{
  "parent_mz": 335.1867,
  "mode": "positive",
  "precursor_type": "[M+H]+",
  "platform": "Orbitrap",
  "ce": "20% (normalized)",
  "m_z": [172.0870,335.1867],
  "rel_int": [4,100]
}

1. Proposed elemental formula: C20H22N4O
2. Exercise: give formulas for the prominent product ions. 172.0870 C10H10N3+
3. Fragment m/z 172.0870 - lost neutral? C10H13NO
4. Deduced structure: Cc1ccccc1CCC(=O)NCc1ccc(-c2cnn(C)c2)nc1
